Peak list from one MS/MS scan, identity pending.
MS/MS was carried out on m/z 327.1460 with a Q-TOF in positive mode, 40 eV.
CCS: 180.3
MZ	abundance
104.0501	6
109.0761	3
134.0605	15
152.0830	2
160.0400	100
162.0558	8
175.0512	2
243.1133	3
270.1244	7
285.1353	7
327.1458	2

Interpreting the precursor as [M+H]+ gives M = 327.1460 - 1.0073, i.e. 326.1387 Da.
10 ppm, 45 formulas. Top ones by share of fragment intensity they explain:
C17H18N4O3 +2.6 ppm, 100%
C12H19ClN8O +5.2 ppm, 100%
C11H19N8O2P +5.7 ppm, 100%
Coverage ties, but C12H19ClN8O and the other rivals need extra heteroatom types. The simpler C17H18N4O3 is right (+2.6 ppm; RDBE 11).
Fragment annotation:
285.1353 C15H17N4O2+, loss of C2H2O
162.0558 C9H8NO2+, loss of C8H11N3O
160.0400 C9H6NO2+, loss of C8H13N3O
134.0605 C8H8NO+, loss of C9H11N3O2
104.0501 C7H6N+, loss of C10H13N3O3
Structure: c1(C2CCCN(C(=O)c3cc4nc(C)ccc4o3)C2)noc(C)n1 (C17H18N4O3).
